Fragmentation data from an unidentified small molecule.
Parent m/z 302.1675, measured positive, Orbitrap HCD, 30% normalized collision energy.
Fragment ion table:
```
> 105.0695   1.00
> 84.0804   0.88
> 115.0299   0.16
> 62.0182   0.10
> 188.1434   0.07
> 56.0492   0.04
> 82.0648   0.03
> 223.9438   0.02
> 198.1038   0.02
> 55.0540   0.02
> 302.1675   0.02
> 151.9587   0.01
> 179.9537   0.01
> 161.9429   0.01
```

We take [M+H]+, so the intact neutral weighs 302.1675 - 1.0073 = 301.1602 Da.
formula_candidates=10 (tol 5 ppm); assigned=C17H20FN3O; error=+3.9 ppm; rdbe=9
Candidate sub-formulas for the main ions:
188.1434 C13H18N+, loss of C4H3FN2O
115.0299 C4H4FN2O+, loss of C13H17N
105.0695 C8H9+, loss of C9H12FN3O
84.0804 C5H10N+, loss of C12H11FN2O; tetrahydropyridinium (piperidine type)
56.0492 C3H6N+, loss of C14H15FN2O
Possible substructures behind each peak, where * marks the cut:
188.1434 *C1CCN(C(C)c2ccccc2)CC1
115.0299 *Oc1ncc(F)cn1
105.0695 *C(C)c1ccccc1
84.0804 *C1CCN(*)CC1
Everything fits CC(c1ccccc1)N1CCC(Oc2ncc(F)cn2)CC1, a C17H20FN3O molecule.
Why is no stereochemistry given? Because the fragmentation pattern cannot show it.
